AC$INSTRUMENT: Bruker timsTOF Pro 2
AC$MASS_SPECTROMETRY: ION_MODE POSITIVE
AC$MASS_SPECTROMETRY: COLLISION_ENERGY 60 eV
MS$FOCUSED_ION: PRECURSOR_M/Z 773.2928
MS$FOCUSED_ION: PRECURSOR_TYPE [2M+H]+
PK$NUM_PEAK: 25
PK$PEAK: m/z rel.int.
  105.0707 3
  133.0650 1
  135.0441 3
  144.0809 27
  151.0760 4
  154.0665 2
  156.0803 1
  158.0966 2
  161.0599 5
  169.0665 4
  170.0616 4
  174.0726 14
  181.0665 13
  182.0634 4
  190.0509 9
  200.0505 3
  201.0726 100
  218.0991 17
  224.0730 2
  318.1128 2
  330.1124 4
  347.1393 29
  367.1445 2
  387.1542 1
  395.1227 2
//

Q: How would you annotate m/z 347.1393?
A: C21H19N2O3+
Q: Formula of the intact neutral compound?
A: C21H20F2N2O3
Q: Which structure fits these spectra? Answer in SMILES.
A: COc1cc(CCNC(=O)Nc2cccc3ccccc23)ccc1OC(F)F
Q: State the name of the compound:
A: 3-{2-[4-(difluoromethoxy)-3-methoxyphenyl]ethyl}-1-(naphthalen-1-yl)urea
